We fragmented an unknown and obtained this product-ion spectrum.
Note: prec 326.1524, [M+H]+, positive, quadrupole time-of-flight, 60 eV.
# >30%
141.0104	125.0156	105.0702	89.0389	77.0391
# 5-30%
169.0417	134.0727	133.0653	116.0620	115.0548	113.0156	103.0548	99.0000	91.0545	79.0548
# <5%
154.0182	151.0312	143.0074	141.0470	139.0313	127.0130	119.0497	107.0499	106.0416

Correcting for [M+H]+, the parent compound comes out at 326.1524 - 1.0073 = 325.1451 Da.
Searched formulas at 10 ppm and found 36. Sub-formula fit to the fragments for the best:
C17H24ClNO3 +2.0 ppm, 99%
C16H24NO4P +2.5 ppm, 99%
C9H21FN7O3P +7.3 ppm, 86%
C11H22F2N5O2P -8.6 ppm, 86%
Equally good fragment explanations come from C17H24ClNO3 and C16H24NO4P. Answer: C17H24ClNO3, with +2.0 ppm error and RDBE 6.
Peak-by-peak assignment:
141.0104 C7H6ClO+, loss of C10H19NO2
125.0156 C7H6Cl+, loss of C10H19NO3; chlorobenzyl
113.0156 C6H6Cl+, loss of C11H19NO3
105.0702 C8H9+, loss of C9H16ClNO3
99.0000 C5H4Cl+, loss of C12H21NO3
89.0389 C7H5+, loss of C10H20ClNO3
77.0391 C6H5+, loss of C11H20ClNO3; phenyl
Likely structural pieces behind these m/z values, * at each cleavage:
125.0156 *Cc1c(*)cccc1Cl
113.0156 *c1cccc(Cl)c1*
These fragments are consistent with 4-[(2-chloro-6-ethoxyphenyl)methyl]-1,9-dioxa-4-azaspiro[5.5]undecane, C17H24ClNO3 (CCOc1cccc(Cl)c1CN1CCOC2(CCOCC2)C1).
